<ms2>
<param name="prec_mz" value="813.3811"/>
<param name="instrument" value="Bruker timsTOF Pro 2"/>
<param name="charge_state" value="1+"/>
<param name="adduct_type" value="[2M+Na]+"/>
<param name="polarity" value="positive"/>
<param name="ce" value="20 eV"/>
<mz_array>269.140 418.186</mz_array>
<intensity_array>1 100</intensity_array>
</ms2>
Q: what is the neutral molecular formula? C21H25N5O3
Title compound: N-[5-(4-methylpiperazin-1-yl)pyridin-2-yl]-3-(3-oxo-3,4-dihydro-2H-1,4-benzoxazin-4-yl)propanamide
Output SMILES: CN1CCN(c2ccc(NC(=O)CCN3C(=O)COc4ccccc43)nc2)CC1
